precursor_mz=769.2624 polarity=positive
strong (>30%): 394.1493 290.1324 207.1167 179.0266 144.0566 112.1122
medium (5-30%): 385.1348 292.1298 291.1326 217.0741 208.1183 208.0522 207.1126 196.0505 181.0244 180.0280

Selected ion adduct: [2M+H]+
Empirical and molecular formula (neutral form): C18H25ClN2O3S
Precursor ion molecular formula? C36H51Cl2N4O6S2+
Assign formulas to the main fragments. 112.1122 C7H14N+
In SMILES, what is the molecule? C1C(C(=O)NCC2CCCCC2NS(C)(=O)=O)C1c1ccc(Cl)cc1
Instrument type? Bruker timsTOF Pro 2
CE: 60 eV
CCS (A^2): 271.1
